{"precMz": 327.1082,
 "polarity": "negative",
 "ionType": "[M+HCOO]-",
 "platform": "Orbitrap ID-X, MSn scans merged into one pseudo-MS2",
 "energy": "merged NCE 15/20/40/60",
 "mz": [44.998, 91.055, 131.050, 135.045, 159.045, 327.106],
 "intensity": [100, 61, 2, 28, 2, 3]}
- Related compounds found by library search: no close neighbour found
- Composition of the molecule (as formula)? C14H18O6
- What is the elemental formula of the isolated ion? C15H19O8-
- Compound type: Carbohydrates and carbohydrate conjugates
- Substructures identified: ester, alcohol, glycoside, benzene ring
- Tentative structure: C(C(=O)OC1OC(C)C(O)C(O)C1O)c1ccccc1
- Proposed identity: Phenylacetyl 6-deoxy-alpha-L-talopyranoside
- Most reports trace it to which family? Streptomycetaceae
